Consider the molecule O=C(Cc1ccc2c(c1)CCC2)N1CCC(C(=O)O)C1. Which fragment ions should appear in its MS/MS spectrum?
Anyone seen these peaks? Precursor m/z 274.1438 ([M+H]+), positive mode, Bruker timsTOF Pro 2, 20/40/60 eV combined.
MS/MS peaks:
BIG PEAKS	116.0688 / 131.0862 / 274.1441
MID-SIZE PEAKS	91.0548 / 98.0605 / 115.0548 / 129.0704
SMALL PEAKS	128.0632
Collision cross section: 166.2
